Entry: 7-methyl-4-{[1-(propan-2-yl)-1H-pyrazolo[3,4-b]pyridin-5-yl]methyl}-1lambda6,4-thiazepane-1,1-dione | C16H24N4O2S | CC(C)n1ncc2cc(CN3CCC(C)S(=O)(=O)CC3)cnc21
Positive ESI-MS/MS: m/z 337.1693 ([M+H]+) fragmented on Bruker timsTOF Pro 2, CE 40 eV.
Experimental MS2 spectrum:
132.0563:100% [C7H6N3+] 134.0717:6% [C7H8N3+] 174.1032:46% [C10H12N3+] 176.1187:3% [C10H14N3+]
Collision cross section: 183.5
